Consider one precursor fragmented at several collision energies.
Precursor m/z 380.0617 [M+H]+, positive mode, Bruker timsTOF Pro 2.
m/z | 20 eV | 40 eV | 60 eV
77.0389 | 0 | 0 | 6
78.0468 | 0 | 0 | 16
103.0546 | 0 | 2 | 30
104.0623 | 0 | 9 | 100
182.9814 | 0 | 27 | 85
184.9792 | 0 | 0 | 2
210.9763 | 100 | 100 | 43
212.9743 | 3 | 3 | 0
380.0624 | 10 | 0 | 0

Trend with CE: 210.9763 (C9H8BrO+) dominant early, 104.0623 (C8H8+) dominant late.
FRAGMENTS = 210.9763 C9H8BrO+, 182.9814 C8H8Br+, 104.0623 C8H8+, 103.0546 C8H7+
FORMULA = C16H18BrN3O3
SMILES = Cc1cc(C)c(Br)c(C(=O)N2CC(O)CC2c2nc(C)no2)c1
